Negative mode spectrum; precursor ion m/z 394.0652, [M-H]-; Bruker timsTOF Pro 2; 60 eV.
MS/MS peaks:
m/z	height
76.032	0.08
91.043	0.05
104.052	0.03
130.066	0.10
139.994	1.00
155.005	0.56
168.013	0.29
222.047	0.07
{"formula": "C15H17N5O4S2", "smiles": "CC(C#N)CNS(=O)(=O)c1ccc(S(=O)(=O)N2CCn3nccc32)cc1"}
